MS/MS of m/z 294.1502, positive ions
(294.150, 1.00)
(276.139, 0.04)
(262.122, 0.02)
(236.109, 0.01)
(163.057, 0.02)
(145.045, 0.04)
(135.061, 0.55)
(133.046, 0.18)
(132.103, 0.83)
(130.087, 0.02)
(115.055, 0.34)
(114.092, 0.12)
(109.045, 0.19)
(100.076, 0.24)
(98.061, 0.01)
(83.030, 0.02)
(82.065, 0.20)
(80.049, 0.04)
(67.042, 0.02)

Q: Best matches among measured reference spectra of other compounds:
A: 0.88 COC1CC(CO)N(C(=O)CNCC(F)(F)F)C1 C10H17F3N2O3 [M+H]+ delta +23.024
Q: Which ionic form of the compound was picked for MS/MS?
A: [M+H]+
Q: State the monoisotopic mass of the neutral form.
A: 293.1427
Q: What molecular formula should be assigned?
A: C16H20FNO3
Q: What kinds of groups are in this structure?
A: amide, alcohol, methoxy, benzene ring, pyrrolidine, aryl fluoride
Q: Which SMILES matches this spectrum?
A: COC1CC(CO)N(C(=O)CC=Cc2ccc(F)cc2)C1
Q: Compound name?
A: 4-(4-fluorophenyl)-1-[(2S,4R)-2-(hydroxymethyl)-4-methoxypyrrolidin-1-yl]but-3-en-1-one
Q: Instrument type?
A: Bruker timsTOF Pro 2
Q: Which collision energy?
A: stepped 20/40/60 eV
Q: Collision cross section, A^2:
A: 167.1
